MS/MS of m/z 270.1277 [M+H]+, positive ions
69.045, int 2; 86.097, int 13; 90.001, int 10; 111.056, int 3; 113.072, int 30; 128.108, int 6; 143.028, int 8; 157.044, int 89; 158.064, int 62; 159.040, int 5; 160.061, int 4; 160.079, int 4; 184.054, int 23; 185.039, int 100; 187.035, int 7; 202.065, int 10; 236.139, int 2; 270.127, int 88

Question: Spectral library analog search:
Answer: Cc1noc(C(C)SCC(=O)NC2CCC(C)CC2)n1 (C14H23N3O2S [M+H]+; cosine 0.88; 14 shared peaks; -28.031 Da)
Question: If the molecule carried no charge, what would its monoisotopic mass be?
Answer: 269.1198
Question: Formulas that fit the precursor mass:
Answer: C12H19N3O2S (+2.3 ppm), C7H14F3N7O (-2.9 ppm), C10H24NO3PS (-3.8 ppm), C9H18ClF2N5 (-5.4 ppm), C9H17F2N3O4 (+6.4 ppm); 18 CHNOPSFCl formulas within 10 ppm
Question: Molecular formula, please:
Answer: C12H19N3O2S
Question: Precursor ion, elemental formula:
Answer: C12H20N3O2S+
Question: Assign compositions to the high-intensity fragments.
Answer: 202.065 C7H12N3O2S+; 185.039 C7H9N2O2S+; 184.054 C7H10N3OS+; 158.064 C7H12NOS+; 157.044 C6H9N2OS+; 113.072 C5H9N2O+; 90.001 C2H4NOS+; 86.097 C5H12N+
Question: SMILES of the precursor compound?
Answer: Cc1noc(C(C)SCC(=O)NC2CCCC2)n1
Question: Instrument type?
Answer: Bruker timsTOF Pro 2
Question: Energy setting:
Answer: 20 eV
Question: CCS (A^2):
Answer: 163.5
